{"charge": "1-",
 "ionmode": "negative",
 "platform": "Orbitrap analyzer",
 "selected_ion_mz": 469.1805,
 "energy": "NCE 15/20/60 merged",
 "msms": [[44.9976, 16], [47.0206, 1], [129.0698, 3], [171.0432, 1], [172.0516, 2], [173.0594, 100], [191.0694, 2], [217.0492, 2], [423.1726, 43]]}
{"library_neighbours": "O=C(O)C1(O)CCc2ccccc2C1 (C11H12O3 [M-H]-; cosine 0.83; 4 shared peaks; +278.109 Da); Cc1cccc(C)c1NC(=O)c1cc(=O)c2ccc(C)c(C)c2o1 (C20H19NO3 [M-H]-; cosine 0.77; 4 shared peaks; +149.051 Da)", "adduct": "[M+HCOO]-", "candidate_formulas": "C15H30FN6O3PS (+0.3 ppm), C24H28N2O3S (+0.6 ppm), C19H31F3N2OS2 (-1.6 ppm), C27H24F4 (+2.1 ppm); 79 CHNOPSFCl formulas within 5 ppm", "formula": "C24H28N2O3S", "smiles": "Cc1cc(C)c2c(=O)cc(C(=O)NCC(c3cccs3)N3CCCCCC3)oc2c1"}
